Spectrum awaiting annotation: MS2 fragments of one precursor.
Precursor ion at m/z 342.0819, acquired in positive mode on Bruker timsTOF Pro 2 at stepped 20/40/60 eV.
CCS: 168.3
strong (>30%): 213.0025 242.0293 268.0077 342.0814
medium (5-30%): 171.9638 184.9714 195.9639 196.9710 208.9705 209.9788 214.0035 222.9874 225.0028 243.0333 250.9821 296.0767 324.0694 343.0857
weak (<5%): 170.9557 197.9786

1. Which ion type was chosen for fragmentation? [M+H]+
2. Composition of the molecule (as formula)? C14H20BrN3O2
3. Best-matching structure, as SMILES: n1cc(Br)cnc1C1CCCN(C(=O)C(O)C(C)C)C1
